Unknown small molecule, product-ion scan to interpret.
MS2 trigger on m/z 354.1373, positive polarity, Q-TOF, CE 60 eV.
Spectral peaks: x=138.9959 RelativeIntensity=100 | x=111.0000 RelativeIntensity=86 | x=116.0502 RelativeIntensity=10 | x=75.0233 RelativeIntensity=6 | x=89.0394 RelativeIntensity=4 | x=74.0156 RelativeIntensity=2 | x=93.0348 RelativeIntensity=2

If [M+H]+ is correct, the neutral compound is 354.1373 - 1.0073 = 353.1300 Da.
Accurate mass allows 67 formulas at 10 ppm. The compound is C20H20ClN3O (+1.5 ppm, 12 rings plus double bonds).
The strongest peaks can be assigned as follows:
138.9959 C7H4ClO+, loss of C13H17N3
116.0502 C8H6N+, loss of C12H15ClN2O
111.0000 C6H4Cl+, loss of C14H17N3O
89.0394 C7H5+, loss of C13H16ClN3O
75.0233 C6H3+, loss of C14H18ClN3O
Bond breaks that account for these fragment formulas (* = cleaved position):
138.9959 *C(=O)c1ccccc1Cl
116.0502 *Cc1ccc(C#N)cc1
111.0000 *c1ccccc1Cl
89.0394 *Cc1ccc(*)cc1
The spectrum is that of 4-{[4-(2-chlorobenzoyl)-1,4-diazepan-1-yl]methyl}benzonitrile, C20H20ClN3O, SMILES N#Cc1ccc(CN2CCCN(C(=O)c3ccccc3Cl)CC2)cc1.
